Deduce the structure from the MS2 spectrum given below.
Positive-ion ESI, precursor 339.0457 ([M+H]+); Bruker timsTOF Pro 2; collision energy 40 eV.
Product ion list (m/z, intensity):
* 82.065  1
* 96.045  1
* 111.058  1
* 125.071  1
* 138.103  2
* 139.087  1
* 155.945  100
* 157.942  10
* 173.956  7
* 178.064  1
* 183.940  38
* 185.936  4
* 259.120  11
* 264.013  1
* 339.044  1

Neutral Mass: 338.0378
Precursor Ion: C13H16BrN4O2+
Fragments: 259.120 C13H15N4O2+, 183.940 C6H3BrNO+, 155.945 C5H3BrN+
Neutral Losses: BrH (hydrogen bromide) to 259.120
Formula: C13H15BrN4O2
Rdbe: 8
Groups: amide, urea, pyridine, piperidine, aryl bromide
Name: (3aR,7aS)-5-(3-bromopyridine-2-carbonyl)-1-methyl-octahydro-1H-imidazo[4,5-c]pyridin-2-one
Smiles: CN1C(=O)NC2CN(C(=O)c3ncccc3Br)CCC21
